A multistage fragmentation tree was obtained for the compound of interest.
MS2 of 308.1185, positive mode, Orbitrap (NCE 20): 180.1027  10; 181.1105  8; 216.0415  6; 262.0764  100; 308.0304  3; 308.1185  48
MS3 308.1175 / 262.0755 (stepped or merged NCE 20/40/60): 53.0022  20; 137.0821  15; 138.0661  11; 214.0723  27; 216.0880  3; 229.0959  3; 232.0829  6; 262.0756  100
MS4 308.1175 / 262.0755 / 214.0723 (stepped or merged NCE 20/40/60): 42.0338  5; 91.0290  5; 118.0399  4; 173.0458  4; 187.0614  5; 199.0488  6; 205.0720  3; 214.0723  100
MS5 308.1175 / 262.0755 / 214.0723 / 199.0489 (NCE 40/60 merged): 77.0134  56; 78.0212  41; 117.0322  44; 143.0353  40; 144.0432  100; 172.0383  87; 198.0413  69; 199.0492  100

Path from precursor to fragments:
C13H18N5O2S+, minus C2H6O gives C11H12N5OS+, minus CH4S gives C10H8N5O+, minus CH3 gives C9H5N5O+
What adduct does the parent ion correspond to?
[M+H]+
Give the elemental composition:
C13H17N5O2S
Deduced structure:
CCOC(=O)c1cnc(SC)nc1Nc1cc(C)nn1C
